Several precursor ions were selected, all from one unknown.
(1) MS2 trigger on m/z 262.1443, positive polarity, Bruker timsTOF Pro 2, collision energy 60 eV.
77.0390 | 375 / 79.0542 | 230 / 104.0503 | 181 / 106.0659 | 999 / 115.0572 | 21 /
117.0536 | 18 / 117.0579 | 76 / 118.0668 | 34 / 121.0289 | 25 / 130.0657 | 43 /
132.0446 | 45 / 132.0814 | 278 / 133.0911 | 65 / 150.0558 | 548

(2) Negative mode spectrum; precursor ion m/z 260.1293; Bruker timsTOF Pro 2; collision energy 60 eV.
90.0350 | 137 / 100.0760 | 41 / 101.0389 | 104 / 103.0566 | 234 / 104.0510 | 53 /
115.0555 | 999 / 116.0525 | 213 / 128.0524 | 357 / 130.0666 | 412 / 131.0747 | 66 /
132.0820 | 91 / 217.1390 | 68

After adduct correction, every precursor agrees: 261.1370 from 262.1443 as [M+H]+, 261.1366 from 260.1293 as [M-H]-.
- Deduce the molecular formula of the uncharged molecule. C15H19NO3
- Assign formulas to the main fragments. from the [M+H]+ precursor, 150.0558 C8H8NO2+, 132.0814 C9H10N+, 106.0659 C7H8N+, 79.0542 C6H7+, 77.0390 C6H5+
- Write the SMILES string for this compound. CCC(C)C(=O)N1CCCc2c(C(=O)O)cccc21
